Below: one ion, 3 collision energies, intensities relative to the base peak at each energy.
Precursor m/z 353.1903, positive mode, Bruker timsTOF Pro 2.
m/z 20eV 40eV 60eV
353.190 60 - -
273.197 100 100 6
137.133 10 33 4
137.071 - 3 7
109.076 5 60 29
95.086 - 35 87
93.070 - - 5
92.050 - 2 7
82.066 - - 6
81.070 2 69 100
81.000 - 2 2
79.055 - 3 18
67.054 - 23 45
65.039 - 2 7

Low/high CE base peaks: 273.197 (C17H25N2O+) / 81.070 (C6H9+).
Fragmented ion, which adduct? [M+H]+
For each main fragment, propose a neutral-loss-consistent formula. 273.197 C17H25N2O+, 137.133 C10H17+, 109.076 C6H9N2+, 95.086 C7H11+, 81.070 C6H9+, 79.055 C6H7+, 67.054 C5H7+
What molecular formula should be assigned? C18H28N2O3S
Which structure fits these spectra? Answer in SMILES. CS(=O)(=O)C1(c2noc(C3CCCC4CCCCC43)n2)CCCC1
Q: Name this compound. 5-(decahydronaphthalen-1-yl)-3-(1-methanesulfonylcyclopentyl)-1,2,4-oxadiazole
